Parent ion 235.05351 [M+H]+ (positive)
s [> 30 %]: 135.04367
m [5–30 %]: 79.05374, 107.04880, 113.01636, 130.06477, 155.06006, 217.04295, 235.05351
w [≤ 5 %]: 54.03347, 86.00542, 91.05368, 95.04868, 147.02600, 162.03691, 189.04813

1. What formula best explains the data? C11H10N2O2S
2. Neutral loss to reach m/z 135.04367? C3H4N2S
3. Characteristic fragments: 91.05368 = benzyl/tropylium
4. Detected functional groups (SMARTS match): carboxylic acid, benzene ring, thiazole
5. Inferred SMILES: Nc1ncc(Cc2cccc(C(=O)O)c2)s1
6. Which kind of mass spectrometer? Orbitrap ID-X
7. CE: 45% (normalized)
